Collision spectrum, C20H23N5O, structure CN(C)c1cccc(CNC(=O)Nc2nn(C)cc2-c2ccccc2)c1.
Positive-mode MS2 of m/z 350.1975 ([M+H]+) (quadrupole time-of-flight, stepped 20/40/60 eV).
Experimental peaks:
77.039;5.9 [C6H5+]  91.054;15.6 [C7H7+]  93.070;6.3 [C7H9+]  94.066;4.3  105.070;2.0 [C8H9+]  118.066;6.7 [C8H8N+]  119.073;7.8 [C8H9N+]  132.081;2.0 [C9H10N+]  133.088;3.9 [C9H11N+]  134.097;100.0 [C9H12N+]  174.103;2.9 [C10H12N3+]  307.191;5.0  350.197;7.1 [C20H24N5O+]
CCS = 182.3
